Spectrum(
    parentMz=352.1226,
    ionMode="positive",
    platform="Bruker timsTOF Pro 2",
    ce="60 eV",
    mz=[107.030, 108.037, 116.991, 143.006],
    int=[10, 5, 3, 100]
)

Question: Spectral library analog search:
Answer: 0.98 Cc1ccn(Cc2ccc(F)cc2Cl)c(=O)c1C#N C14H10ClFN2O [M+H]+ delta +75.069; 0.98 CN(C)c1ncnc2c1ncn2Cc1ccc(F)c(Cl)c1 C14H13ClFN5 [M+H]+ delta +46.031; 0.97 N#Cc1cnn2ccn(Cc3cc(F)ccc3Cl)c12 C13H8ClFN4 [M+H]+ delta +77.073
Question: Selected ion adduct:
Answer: [M+H]+
Question: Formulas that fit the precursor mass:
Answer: C17H19ClFN3O2 (+1.0 ppm), C11H23F2NO7S (-2.9 ppm), C12H21F4NO4S (+7.4 ppm); 76 CHNOPSFCl formulas within 10 ppm
Question: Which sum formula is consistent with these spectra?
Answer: C17H19ClFN3O2
Question: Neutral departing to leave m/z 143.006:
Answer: C10H15N3O2
Question: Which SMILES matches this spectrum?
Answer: Cc1cc(C(=O)NC2CCCN(Cc3ccc(F)cc3Cl)C2)no1
